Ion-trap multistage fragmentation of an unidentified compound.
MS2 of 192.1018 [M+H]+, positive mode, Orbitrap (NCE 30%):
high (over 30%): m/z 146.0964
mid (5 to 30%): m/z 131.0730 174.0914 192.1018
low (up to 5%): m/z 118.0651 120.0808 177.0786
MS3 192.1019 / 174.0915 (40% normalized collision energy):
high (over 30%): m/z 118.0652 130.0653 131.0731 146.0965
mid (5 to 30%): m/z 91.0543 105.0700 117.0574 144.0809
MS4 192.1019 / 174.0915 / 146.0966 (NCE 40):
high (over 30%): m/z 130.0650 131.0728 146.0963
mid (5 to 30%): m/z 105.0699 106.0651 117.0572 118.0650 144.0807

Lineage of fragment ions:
C11H14NO2+, minus H2O gives C11H12NO+, minus CO gives C10H12N+
Composition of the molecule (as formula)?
C11H13NO2
Structural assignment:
CN1CC(C(=O)O)Cc2ccccc21
